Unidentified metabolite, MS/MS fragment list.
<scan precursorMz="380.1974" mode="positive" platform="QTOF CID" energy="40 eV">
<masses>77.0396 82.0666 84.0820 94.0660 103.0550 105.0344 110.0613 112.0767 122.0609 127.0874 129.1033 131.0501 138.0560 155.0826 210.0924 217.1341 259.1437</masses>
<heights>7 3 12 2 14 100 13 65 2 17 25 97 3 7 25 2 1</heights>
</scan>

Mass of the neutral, [M+H]+ basis: 380.1974 - 1.0073 = 379.1901 Da
Even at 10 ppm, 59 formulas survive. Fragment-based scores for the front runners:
C15H25N9OS -0.4 ppm, 94%
C22H25N3O3 +1.4 ppm, 96%
C19H26FN3O4 -1.6 ppm, 89%
C16H26N7O2P +4.1 ppm, 96%
C15H22FN9O2 +5.5 ppm, 96%
Candidate C22H25N3O3 preferred (+1.4 ppm, RDBE 12); candidates such as C16H26N7O2P achieve the same coverage only with more heteroatom kinds.
With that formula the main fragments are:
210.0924 C14H12NO+, loss of C8H14N2O2
131.0501 C9H7O+, loss of C13H19N3O2
129.1033 C6H13N2O+, loss of C16H13NO2
127.0874 C6H11N2O+, loss of C16H15NO2
112.0767 C6H10NO+, loss of C16H16N2O2
105.0344 C7H5O+, loss of C15H21N3O2; benzoyl
103.0550 C8H7+, loss of C14H19N3O3
Substructure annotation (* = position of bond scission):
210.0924 *C(NC(=O)c1ccccc1)c1ccccc1
131.0501 *C(=O)CC(*)c1ccccc1
129.1033 *N1CCC(C(N)=O)CC1
127.0874 *N1CCC(C(N)=O)CC1
Verdict: NC(=O)C1CCN(C(=O)CC(NC(=O)c2ccccc2)c2ccccc2)CC1 (formula C22H25N3O3).
